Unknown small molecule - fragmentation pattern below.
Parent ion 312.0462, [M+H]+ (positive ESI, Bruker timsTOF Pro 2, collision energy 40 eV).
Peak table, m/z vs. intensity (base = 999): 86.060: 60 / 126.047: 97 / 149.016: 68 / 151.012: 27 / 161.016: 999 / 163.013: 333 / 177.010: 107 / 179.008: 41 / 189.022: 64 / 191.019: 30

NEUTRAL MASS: 311.0383
FRAGMENTS: 161.016 C10H6Cl+, 126.047 C10H6+, 86.060 C4H8NO+
FORMULA: C14H14ClNO3S
RDBE: 8
SMILES: O=S(=O)(c1ccc(Cl)c2ccccc12)N1CCOCC1
